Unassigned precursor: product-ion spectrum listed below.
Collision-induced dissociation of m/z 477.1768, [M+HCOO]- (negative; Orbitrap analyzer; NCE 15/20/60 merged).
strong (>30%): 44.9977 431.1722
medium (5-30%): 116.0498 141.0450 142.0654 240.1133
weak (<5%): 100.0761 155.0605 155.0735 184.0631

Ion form [M+HCOO]-; neutral M computed as 477.1768 - 44.9982 = 432.1786.
Considering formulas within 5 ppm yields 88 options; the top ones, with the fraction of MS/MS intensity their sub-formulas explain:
C18H25N8O3P -0.3 ppm, 76%
C19H24F4N4O3 +0.3 ppm, 76%
C24H24N4O4 -2.7 ppm, 76%
Tied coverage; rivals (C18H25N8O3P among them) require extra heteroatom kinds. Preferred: C24H24N4O4, -2.7 ppm, RDBE 15.
My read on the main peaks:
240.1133 C14H14N3O-, loss of C11H11NO5
142.0654 C10H8N-, loss of C15H17N3O6
141.0450 C9H5N2-, loss of C16H20N2O6
116.0498 C8H6N-, loss of C17H19N3O6
44.9977 CHO2-, loss of C24H24N4O4
Formula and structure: C24H24N4O4; CC(C)Cc1nnc(-c2cc3ccccc3n2CC(=O)NCc2ccc3c(c2)OCO3)o1
